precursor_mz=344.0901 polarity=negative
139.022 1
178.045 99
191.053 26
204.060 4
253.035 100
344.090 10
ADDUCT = [M-H]-
NEUTRAL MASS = 345.0970
CANDIDATE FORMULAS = C11H18F3N3O4S (+1.1 ppm), C17H19N3OS2 (+1.2 ppm), C15H21FNO3PS (+2.9 ppm), C13H16F5NO4 (-7.5 ppm), C11H15F4N3O5 (+7.5 ppm); 77 CHNOPSFCl formulas within 10 ppm
FORMULA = C17H19N3OS2
FRAGMENTS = 253.035 C10H11N3OS2-; 204.060 C10H10N3S-; 178.045 C8H8N3S-
NAME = 2,5-dimethyl-N-(2-phenylmethanesulfinylethyl)thieno[2,3-d]pyrimidin-4-amine
SMILES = c1cccc(CS(=O)CCNc2nc(C)nc3scc(C)c23)c1
INSTRUMENT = Bruker timsTOF Pro 2
COLLISION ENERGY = 20 eV
CCS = 179.7
